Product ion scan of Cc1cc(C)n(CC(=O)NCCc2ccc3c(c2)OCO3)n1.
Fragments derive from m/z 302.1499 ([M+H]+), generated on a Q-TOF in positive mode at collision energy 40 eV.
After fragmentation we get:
149.0601 46 C9H9O2+
131.0495 3 C9H7O+
119.0497 41 C8H7O+
109.0764 100 C6H9N2+
97.0765 6 C5H9N2+
91.0546 45 C7H7+
82.0657 4
79.0546 5 C6H7+
68.0500 3 C4H6N+
CCS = 168.8
